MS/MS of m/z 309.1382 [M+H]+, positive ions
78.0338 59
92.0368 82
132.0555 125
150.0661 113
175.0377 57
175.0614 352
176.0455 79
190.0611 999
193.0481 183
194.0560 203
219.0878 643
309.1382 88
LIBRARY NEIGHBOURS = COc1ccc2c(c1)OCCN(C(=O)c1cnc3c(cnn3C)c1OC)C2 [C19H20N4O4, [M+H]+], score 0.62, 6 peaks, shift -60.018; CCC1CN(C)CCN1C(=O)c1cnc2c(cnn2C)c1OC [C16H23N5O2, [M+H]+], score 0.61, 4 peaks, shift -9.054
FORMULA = C14H20N4O2S
FRAGMENTS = 219.0878 C10H11N4O2+, 190.0611 C9H8N3O2+, 175.0614 C8H7N4O+
SMILES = COc1c(C(=O)NCCSC(C)C)cnc2c1cnn2C
INSTRUMENT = Orbitrap ID-X, MSn scans merged into one pseudo-MS2
COLLISION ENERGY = stepped or merged NCE 20/30/40/60
